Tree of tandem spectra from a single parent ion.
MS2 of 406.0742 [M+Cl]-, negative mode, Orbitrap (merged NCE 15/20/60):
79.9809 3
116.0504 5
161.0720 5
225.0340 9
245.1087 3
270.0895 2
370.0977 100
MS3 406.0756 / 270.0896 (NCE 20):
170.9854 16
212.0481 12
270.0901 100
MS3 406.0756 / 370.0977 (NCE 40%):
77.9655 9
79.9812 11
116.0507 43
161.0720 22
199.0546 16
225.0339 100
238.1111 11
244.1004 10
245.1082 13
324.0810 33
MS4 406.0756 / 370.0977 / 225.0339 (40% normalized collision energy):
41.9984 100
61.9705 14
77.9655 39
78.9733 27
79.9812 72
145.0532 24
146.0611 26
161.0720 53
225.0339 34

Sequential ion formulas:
C17H17ClN5O3S-, minus ClH gives C17H16N5O3S-, minus C8H7N3 gives C9H9N2O3S-
- Deduce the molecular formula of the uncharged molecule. C17H17N5O3S
- Suggested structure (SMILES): Cc1cc(S(N)(=O)=O)cc(NC(=O)c2cccc(-n3ccnn3)c2)c1C
